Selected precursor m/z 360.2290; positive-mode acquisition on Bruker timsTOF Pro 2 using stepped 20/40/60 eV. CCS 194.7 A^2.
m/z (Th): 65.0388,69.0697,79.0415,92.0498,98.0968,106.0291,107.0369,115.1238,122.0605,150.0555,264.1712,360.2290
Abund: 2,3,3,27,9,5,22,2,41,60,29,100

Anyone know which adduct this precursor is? [M+H]+
Neutral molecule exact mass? 359.2209
Formula: C20H29N3O3
Peak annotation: 264.1712 C14H22N3O2+, 150.0555 C8H8NO2+, 122.0605 C7H8NO+, 107.0369 C6H5NO+, 106.0291 C6H4NO+, 98.0968 C6H12N+, 92.0498 C6H6N+, 79.0415 C5H5N+
Give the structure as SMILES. COc1cncc(C(=O)N2CC(NC(=O)C3CC(C)C3)C(C)(C)C2)c1C
